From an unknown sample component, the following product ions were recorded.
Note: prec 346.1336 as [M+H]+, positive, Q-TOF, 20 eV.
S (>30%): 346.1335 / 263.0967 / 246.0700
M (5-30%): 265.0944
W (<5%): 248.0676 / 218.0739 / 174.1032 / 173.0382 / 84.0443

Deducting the [M+H]+ adduct from the precursor gives 346.1336 - 1.0073 = 345.1263 Da.
Of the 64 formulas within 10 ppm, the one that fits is C16H19N5O2S (+1.1 ppm, RDBE 10).
Explaining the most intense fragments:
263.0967 C12H15N4OS+, loss of C4H5NO
246.0700 C12H12N3OS+, loss of C4H8N2O
173.0382 C6H9N2O2S+, loss of C10H11N3
84.0443 C4H6NO+, loss of C12H14N4OS
Each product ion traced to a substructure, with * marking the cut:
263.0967 *NC(=O)CSc1nncn1-c1ccccc1CC
246.0700 *C(=O)CSc1nncn1-c1ccccc1CC
173.0382 *SCC(=O)NC1CNC(=O)C1
84.0443 *C1CNC(=O)C1
Name: 2-{[4-(2-ethylphenyl)-4H-1,2,4-triazol-3-yl]sulfanyl}-N-(5-oxopyrrolidin-3-yl)acetamide; Formula: C16H19N5O2S; SMILES: CCc1ccccc1-n1cnnc1SCC(=O)NC1CNC(=O)C1
